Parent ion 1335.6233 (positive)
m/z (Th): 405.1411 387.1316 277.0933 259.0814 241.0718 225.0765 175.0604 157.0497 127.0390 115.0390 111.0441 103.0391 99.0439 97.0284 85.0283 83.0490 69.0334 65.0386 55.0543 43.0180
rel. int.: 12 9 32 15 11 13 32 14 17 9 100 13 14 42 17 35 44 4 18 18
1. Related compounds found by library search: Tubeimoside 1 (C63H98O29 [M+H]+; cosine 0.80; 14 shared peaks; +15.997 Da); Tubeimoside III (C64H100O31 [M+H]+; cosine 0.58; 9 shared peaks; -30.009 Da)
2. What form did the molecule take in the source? [M+H]+
3. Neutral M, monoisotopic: 1334.6143
4. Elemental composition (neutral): C63H98O30
5. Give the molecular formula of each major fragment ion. 175.0604 C7H11O5+; 127.0390 C6H7O3+; 99.0439 C5H7O2+; 97.0284 C5H5O2+; 85.0283 C4H5O2+; 69.0334 C4H5O+; 55.0543 C4H7+; 43.0180 C2H3O+
6. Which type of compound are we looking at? Prenol lipids / Triterpenoids
7. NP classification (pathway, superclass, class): Terpenoids / Triterpenoids / Oleanane triterpenoids
8. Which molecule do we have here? Tubeimoside II
9. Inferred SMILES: C12(C)CC(O)C34CCC(C)(C)CC3C1=CCC1C3(C)CC(O)C(OC5OC(CO)C(O)C(O)C5OC5OCC(OC(=O)CC(C)(O)CC(=O)OC6C(C)OC(OC7C(OCC(O)C7O)OC4=O)C(O)C6OC4OCC(O)C(O)C4O)C(O)C5O)C(C)(CO)C3CCC12C
10. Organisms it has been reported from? Bolbostemma paniculatum
11. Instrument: Orbitrap ID-X, MSn scans merged into one pseudo-MS2
12. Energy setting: stepped or merged NCE 15/20/40/60
